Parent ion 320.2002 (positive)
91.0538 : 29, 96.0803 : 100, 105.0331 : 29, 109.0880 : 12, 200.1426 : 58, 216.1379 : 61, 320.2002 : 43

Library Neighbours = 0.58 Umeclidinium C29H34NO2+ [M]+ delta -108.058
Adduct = [M+H-H2O]+
Neutral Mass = 337.2042
Candidate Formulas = C14H31N3O4S (-0.1 ppm), C22H27NO2 (-2.0 ppm), C15H32FN3S2 (+3.9 ppm), C15H27N7S (-4.1 ppm); 14 CHNOPSFCl formulas within 5 ppm
Formula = C22H27NO2
Fragments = 216.1379 C14H18NO+; 200.1426 C14H18N+; 96.0803 C6H10N+
Diagnostic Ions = 105.0331 = benzoyl, 91.0538 = benzyl/tropylium
Smiles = CN1C(CC(=O)c2ccccc2)CCCC1CC(O)c1ccccc1
Name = lobeline
Instrument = Orbitrap ID-X
Collision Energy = NCE 20/30/60 merged
